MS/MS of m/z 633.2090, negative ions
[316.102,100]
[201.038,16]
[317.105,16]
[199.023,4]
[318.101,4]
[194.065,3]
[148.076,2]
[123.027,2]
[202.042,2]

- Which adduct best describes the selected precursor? [2M-H]-
- Deduce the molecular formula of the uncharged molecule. C17H19NO3S
- Parent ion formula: C34H37N2O6S2-
- Assign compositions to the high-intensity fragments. 316.102 C17H18NO3S-
- Key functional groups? carboxylic acid; amide; benzene ring; thiophene
- Inferred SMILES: CCN(C(=O)c1cccc(C(=O)O)c1)C(C)Cc1ccsc1
- Library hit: 3-{ethyl[1-(thiophen-3-yl)propan-2-yl]carbamoyl}benzoic acid
- Instrument: Bruker timsTOF Pro 2
- Collision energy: 20/40/60 eV combined
- Collision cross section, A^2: 242.1
